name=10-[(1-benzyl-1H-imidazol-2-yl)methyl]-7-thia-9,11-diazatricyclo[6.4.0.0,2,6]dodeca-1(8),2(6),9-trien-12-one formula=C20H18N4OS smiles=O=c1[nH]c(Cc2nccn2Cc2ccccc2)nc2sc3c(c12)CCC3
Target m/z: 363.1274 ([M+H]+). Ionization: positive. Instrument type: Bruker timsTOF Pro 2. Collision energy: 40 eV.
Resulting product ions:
91.0544	999
363.1291	239
271.0653	208
272.0728	126
285.0818	43
205.0438	23
238.0690	22
164.0169	21
